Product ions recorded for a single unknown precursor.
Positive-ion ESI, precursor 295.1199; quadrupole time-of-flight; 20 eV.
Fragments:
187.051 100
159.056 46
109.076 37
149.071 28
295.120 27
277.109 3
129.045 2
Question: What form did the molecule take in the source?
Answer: [M+H]+
Question: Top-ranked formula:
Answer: C16H14N4O2
Question: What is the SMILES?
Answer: Cc1cccc(NC(=O)Cn2c(=O)cnc3ccccc32)n1
